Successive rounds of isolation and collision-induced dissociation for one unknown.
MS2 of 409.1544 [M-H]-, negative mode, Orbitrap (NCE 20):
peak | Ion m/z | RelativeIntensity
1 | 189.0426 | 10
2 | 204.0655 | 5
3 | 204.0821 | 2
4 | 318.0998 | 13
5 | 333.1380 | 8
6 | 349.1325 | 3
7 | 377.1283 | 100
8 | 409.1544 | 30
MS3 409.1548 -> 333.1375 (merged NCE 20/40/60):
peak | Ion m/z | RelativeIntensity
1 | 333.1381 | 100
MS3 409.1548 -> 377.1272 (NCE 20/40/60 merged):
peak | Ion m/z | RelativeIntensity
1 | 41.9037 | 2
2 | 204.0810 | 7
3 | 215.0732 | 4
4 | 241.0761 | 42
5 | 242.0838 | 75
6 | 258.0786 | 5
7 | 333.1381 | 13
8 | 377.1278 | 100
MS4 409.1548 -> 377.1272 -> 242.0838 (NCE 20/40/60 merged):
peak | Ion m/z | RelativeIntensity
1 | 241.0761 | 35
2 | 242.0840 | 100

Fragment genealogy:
C26H21N2O3- -(CH4O)-> C25H17N2O2- -(C8H7O2)-> C17H10N2-
Which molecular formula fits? C26H22N2O3. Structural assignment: COC(=O)C(Cc1ccccc1)NC(=O)c1cc(-c2ccccc2)nc2ccccc12.
